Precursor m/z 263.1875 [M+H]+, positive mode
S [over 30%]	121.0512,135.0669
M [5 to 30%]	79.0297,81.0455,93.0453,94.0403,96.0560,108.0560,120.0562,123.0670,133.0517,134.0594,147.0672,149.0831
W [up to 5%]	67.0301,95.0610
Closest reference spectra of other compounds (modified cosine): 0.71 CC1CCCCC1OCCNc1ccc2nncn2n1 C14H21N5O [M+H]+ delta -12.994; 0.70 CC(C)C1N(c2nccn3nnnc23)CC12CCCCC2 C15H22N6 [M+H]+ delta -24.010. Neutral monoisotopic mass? 262.1794. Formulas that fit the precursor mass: C14H22N4O (+3.3 ppm), C13H27ClN2O (-3.7 ppm), C14H30S2 (+5.1 ppm), C11H26N4OS (-9.6 ppm); 8 CHNOPSFCl formulas within 10 ppm. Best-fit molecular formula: C14H22N4O. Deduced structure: C(C)Nc1nccnc1N1CC(C)OC(C2CC2)C1. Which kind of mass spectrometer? Bruker timsTOF Pro 2. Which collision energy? 60 eV. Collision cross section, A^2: 163.1.
